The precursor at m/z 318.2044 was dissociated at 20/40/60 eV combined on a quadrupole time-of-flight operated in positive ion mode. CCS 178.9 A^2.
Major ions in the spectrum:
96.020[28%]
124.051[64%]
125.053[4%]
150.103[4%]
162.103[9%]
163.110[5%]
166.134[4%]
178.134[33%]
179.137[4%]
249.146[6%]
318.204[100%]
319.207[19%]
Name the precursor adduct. [M+H]+
Annotate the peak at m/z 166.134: C9H16N3+
Loss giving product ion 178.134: C5H8N4O
What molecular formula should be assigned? C15H23N7O
Structure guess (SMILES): CCn1ncc(C(=O)N2CCCCC2c2n[nH]c(C(C)C)n2)n1
